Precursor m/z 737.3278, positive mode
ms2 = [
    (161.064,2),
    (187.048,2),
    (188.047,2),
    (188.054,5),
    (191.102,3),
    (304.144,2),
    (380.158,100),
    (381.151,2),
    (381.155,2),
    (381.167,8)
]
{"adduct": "[2M+Na]+", "formula": "C19H23N3O4", "fragments": "380.158 C19H23N3NaO4+", "groups": "carboxylic acid; urea; benzene ring; pyridine", "smiles": "c1ccccc1CC(CCC(=O)O)NC(=O)Nc1cn(C)c(=O)cc1C", "instrument": "Bruker timsTOF Pro 2", "collision_energy": "20/40/60 eV combined", "ccs": "260.5"}
